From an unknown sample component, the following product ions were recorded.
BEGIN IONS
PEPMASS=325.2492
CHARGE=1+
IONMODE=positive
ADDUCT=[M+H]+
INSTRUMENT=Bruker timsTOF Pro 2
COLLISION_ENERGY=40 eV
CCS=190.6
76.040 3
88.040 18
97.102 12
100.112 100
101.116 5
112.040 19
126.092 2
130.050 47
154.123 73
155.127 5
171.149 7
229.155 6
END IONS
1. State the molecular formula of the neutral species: C18H32N2O3
2. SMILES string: CC1CCCC(OCC(=O)NCCC(=O)N2CCCCCC2)C1
